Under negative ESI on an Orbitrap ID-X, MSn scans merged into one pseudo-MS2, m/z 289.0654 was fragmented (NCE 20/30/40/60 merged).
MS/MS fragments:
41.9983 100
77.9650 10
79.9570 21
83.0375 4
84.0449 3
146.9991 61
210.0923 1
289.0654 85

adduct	[M-H]-
formula	C14H14N2O3S
fragments	146.9991 C4H5NO3S-; 79.9570 O3S-; 41.9983 CNO-
smiles	O=C(NS(=O)(=O)Cc1cccc2cccnc12)C1CC1
